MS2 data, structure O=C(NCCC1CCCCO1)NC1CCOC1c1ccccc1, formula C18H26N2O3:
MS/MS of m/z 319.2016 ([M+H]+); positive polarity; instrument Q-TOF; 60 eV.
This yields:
High (> 30 %):
91.0543 [C7H7+] 115.0543 [C9H7+] 117.0701 [C9H9+] 128.0623 [C10H8+] 129.0698 [C10H9+]
Mid (5–30 %):
127.0546 [C10H7+] 134.0965 [C9H12N+] 146.0970 [C10H12N+]
